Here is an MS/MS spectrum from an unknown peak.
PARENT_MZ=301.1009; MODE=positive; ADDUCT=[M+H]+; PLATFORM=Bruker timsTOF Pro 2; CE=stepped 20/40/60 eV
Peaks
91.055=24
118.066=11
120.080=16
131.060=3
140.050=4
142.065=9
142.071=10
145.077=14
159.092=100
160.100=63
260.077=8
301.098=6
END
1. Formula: C16H16N2O2S
2. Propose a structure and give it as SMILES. Cc1ccc(N(CCC#N)S(=O)(=O)c2ccccc2)cc1
